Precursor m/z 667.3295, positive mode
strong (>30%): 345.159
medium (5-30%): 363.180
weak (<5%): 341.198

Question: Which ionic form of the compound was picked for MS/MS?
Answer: [2M+Na]+
Question: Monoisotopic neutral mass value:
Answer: 322.1693
Question: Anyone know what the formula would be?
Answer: C17H23FN2O3
Question: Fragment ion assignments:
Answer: 345.159 C17H23FN2NaO3+
Question: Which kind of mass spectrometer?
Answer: Bruker timsTOF Pro 2
Question: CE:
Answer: stepped 20/40/60 eV
Question: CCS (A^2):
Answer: 256.4
